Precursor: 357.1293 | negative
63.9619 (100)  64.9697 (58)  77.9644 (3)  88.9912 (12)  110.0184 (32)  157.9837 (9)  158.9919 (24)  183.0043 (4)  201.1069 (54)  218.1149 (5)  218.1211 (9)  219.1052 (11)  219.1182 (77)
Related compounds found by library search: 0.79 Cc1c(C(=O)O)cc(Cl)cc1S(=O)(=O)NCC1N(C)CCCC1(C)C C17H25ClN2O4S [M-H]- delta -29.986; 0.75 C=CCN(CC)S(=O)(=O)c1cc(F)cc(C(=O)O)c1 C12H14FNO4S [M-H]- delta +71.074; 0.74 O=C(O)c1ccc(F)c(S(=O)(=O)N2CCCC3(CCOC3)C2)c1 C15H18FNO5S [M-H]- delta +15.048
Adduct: [M-H]-
Which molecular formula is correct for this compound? C16H23FN2O4S
Assigned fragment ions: 201.1069 C9H17N2OS-; 158.9919 C6H4FO2S-; 110.0184 C6H3FO-; 77.9644 NO2S-; 64.9697 HO2S-; 63.9619 O2S-
Suggested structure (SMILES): CC1(C)CCCN(CCNS(=O)(=O)c2cc(F)cc(C(=O)O)c2)C1
Instrument: Bruker timsTOF Pro 2
CE: 60 eV
CCS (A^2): 190.5
